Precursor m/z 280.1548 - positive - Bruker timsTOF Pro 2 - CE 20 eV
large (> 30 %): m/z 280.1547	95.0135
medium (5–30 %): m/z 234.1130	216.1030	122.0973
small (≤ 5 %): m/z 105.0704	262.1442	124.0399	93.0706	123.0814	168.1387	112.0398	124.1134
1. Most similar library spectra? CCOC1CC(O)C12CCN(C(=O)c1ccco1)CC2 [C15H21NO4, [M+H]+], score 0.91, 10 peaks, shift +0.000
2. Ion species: [M+H]+
3. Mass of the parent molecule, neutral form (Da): 279.1471
4. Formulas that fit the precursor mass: C15H21NO4 (+1.7 ppm), C8H18F5N5 (-2.6 ppm), C16H17N5 (-3.1 ppm), C16H22FNS (+6.5 ppm), C13H18FN5O (-7.2 ppm); 13 CHNOPSFCl formulas within 10 ppm
5. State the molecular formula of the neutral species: C15H21NO4
6. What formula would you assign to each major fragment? 262.1442 C15H20NO3+, 234.1130 C13H16NO3+, 216.1030 C13H14NO2+, 124.0399 C6H6NO2+, 122.0973 C8H12N+, 105.0704 C8H9+, 95.0135 C5H3O2+, 93.0706 C7H9+
7. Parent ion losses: H2O (water) to 262.1442; C2H6O (ethanol) to 234.1130
8. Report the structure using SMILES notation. CCOC1CC(O)C12CCN(C(=O)c1ccoc1)CC2
